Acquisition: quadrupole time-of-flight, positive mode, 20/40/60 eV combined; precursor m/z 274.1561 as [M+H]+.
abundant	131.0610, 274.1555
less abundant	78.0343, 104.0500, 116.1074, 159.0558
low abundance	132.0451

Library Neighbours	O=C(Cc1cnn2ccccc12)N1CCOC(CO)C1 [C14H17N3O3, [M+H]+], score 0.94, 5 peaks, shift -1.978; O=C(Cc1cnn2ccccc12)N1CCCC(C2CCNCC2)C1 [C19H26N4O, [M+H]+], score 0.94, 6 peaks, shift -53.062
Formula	C15H19N3O2
Fragments	159.0558 C9H7N2O+, 131.0610 C8H7N2+, 116.1074 C6H14NO+
Groups	amide, pyridine, pyrazole
Smiles	CC1CN(C(=O)Cc2cnn3ccccc23)CCCO1
